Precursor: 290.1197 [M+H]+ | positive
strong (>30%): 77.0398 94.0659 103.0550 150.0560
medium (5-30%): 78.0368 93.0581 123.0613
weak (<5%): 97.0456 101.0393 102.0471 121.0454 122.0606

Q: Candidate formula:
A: C16H16FNO3
Q: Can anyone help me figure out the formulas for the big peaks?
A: 123.0613 C8H8F+, 97.0456 C6H6F+
Q: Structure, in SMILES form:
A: Cc1cc(C)c(C(=O)OCCc2ccccc2F)c(=O)[nH]1
Q: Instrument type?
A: Bruker timsTOF Pro 2
Q: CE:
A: 60 eV
Q: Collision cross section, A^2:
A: 160.7
